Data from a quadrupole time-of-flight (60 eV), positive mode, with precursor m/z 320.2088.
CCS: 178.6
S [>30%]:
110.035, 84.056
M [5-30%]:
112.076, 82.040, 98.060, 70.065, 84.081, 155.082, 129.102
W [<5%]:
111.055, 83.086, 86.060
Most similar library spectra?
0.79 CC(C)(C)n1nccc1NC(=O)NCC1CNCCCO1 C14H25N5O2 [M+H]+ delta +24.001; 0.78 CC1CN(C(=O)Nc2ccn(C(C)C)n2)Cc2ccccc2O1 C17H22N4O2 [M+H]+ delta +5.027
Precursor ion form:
[M+H]+
Identify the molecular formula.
C16H25N5O2
Marker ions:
84.081 = tetrahydropyridinium (piperidine type)
Identify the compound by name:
3-(1-cyclohexyl-1H-pyrazol-5-yl)-1-(1-methyl-6-oxopiperidin-3-yl)urea
SMILES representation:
CN1CC(NC(=O)Nc2ccnn2C2CCCCC2)CCC1=O
